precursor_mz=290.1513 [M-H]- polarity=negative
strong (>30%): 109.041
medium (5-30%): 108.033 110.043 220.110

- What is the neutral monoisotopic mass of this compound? 291.1583
- Candidate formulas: C15H21N3O3 (+1.0 ppm), C14H26ClNO3 (-5.3 ppm), C15H24ClF2N (+7.0 ppm); 14 CHNOPSFCl formulas within 10 ppm
- From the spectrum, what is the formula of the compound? C15H21N3O3
- Which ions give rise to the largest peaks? 220.110 C11H14N3O2-, 109.041 C5H5N2O-, 108.033 C5H4N2O-
- Tentative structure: CCCC(=O)N1CCCCC1C(=O)Nc1cnccc1O
- Name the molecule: 1-butanoyl-N-(4-hydroxypyridin-3-yl)piperidine-2-carboxamide
- Instrument: Bruker timsTOF Pro 2
- Collision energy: 40 eV
- Collision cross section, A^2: 170.6
